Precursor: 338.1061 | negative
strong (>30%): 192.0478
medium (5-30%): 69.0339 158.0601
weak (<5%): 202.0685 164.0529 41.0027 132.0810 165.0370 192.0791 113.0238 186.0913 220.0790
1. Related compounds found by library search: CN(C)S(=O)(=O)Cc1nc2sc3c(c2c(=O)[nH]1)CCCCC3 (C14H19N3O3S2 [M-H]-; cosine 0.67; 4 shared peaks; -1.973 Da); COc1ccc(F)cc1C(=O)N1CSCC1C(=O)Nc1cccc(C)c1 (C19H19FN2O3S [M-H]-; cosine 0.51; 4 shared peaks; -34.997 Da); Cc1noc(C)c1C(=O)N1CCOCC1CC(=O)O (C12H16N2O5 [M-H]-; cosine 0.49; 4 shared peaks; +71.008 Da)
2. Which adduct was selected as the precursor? [M-H]-
3. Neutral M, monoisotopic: 339.1140
4. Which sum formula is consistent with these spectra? C16H21NO5S
5. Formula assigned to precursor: C16H20NO5S-
6. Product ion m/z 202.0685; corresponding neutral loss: C4H8O5
7. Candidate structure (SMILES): OC(=O)CCCC(=O)Nc1sc2c(c1C(=O)OC)CCCCC2
8. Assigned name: 5-{[3-(methoxycarbonyl)-5,6,7,8-tetrahydro-4H-cyclohepta[b]thien-2-yl]amino}-5-oxopentanoic acid
9. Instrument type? Orbitrap ID-X
10. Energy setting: NCE 60
